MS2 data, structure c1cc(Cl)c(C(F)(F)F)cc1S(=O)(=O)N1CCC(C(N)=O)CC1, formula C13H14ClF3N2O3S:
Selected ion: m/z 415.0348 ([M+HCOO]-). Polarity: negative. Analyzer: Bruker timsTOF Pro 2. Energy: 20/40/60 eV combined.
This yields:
strong (>30%): 178.9879 242.9495 369.0290
medium (5-30%): 257.9606 415.0346
weak (<5%): 193.9993 333.0496 333.0582 351.0634
Collision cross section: 182.1
